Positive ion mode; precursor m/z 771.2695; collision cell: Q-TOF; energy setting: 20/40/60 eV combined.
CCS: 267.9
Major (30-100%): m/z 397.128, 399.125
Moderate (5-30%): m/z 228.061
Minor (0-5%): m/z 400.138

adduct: [2M+Na]+
neutral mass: 374.1397
formula: C20H23ClN2O3
fragments: 397.128 C20H23ClN2NaO3+
